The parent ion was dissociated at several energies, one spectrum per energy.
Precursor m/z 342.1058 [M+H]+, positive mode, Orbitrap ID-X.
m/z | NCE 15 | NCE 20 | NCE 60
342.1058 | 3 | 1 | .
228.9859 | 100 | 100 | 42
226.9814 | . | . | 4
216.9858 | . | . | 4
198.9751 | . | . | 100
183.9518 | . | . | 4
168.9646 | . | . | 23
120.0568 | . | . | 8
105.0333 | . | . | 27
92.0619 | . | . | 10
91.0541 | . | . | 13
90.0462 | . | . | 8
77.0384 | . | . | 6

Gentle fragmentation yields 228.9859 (C9H10BrO2+) as the main ion, while stronger fragmentation makes 198.9751 (C8H8BrO+) the main ion.
1. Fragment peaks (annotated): 228.9859 C9H10BrO2+; 198.9751 C8H8BrO+; 168.9646 C7H6Br+; 105.0333 C7H5O+; 92.0619 C7H8+; 91.0541 C7H7+
2. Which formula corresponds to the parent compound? C16H24BrNO2
3. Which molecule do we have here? N-(5-bromo-2,4-dimethoxybenzyl)cycloheptanamine
4. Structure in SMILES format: COc1cc(OC)c(CNC2CCCCCC2)cc1Br
